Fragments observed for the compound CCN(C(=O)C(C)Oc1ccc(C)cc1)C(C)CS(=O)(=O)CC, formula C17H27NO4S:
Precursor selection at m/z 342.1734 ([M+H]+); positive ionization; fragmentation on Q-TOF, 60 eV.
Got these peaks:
91.055 100
107.086 12
105.071 7
117.071 6
135.081 6
115.055 6
86.098 5
72.082 3
79.056 2
Collision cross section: 178.6
